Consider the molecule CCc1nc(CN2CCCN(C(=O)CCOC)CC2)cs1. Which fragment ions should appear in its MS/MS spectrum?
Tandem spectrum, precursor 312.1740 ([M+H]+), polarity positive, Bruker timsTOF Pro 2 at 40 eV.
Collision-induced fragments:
peak | m/z | intensidad | asignación
---: | ---: | ---: | ---:
1 | 70.9951 | 19.9 | 
2 | 99.0918 | 2.1 | C5H11N2+
3 | 112.0760 | 4.4 | C6H10NO+
4 | 126.0377 | 100.0 | C6H8NS+
5 | 128.0342 | 6.4 | 
6 | 144.1026 | 6.0 | C7H14NO2+
7 | 155.0648 | 2.1 | C7H11N2S+
8 | 226.1378 | 5.0 | C11H20N3S+
Ion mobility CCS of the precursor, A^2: 166.4
